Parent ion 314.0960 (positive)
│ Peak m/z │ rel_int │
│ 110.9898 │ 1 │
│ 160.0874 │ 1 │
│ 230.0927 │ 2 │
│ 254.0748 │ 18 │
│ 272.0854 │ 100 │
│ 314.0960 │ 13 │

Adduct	[M+H]+
Formula	C16H15N3O2S
Precursor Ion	C16H16N3O2S+
Fragments	272.0854 C14H14N3OS+; 254.0748 C14H12N3S+
Groups	ketone, benzene ring, thiophene, imidazole
Smiles	CC(=O)N=c1n(C)c2ccccc2n1CC(=O)c1cccs1
Instrument	Orbitrap ID-X
Collision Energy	NCE 30
